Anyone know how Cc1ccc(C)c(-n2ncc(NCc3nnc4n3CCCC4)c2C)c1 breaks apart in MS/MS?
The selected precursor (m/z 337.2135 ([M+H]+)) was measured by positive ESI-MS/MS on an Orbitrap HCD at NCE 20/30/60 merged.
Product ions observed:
96.0552:4[C4H6N3+] 100.0501:6 124.0866:100[C6H10N3+] 136.0866:11[C7H10N3+] 146.0960:3 157.0757:2 214.1338:22[C13H16N3+] 337.2135:43[C19H25N6+]
